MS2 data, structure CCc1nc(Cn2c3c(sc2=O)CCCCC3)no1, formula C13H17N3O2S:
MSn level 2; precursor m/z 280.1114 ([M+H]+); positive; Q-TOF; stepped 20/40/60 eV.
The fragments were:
77.0381:122 91.0542:120 93.0700:141 98.0059:124[C4H4NS+] 154.0690:999[C8H12NS+] 156.0653:63 164.1187:302 182.0640:303[C9H12NOS+] 202.1342:116 220.1448:110 224.0856:155[C10H14N3OS+] 280.1118:112[C13H18N3O2S+]
CCS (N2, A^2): 161.0
